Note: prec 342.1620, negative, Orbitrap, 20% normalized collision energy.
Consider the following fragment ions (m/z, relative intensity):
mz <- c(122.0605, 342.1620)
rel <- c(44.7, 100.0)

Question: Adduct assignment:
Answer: [M-H]-
Question: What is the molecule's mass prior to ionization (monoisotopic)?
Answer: 343.1696
Question: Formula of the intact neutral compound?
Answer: C19H22FN3O2
Question: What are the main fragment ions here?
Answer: 122.0605 C7H8NO-
Question: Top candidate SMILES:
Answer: Cc1ccc(O)c(NC(=O)CN2CCN(c3ccc(F)cc3)CC2)c1
Question: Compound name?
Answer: 2-[4-(4-fluorophenyl)-1-piperazinyl]-N-(2-hydroxy-5-methylphenyl)acetamide
